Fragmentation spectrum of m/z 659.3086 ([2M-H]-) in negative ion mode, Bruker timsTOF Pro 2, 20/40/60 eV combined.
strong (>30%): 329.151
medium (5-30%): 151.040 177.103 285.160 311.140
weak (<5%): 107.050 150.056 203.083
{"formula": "C18H22N2O4", "smiles": "C1(C(=O)Nc2cc(C(=O)NCC)ccc2C)CC=CCC1C(=O)O"}
